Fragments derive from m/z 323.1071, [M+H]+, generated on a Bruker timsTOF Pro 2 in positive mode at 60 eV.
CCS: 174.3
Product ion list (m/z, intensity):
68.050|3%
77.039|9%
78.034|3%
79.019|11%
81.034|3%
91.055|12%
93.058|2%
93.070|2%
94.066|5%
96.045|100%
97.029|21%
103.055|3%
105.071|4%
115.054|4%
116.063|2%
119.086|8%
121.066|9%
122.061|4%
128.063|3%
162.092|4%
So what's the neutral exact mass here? 322.0987. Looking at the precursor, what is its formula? C15H19N2O4S+. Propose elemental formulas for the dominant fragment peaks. 121.066 C8H9O+; 119.086 C9H11+; 105.071 C8H9+; 96.045 C5H6NO+; 94.066 C6H8N+; 91.055 C7H7+; 79.019 C5H3O+; 77.039 C6H5+. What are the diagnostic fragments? 91.055 = benzyl/tropylium; 77.039 = phenyl. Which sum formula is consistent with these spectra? C15H18N2O4S. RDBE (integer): 8. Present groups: tertiary amine; sulfonamide; benzene ring; furan. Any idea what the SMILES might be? Cc1ccc2c(c1)CN(Cc1ccc(S(N)(=O)=O)o1)CCO2.
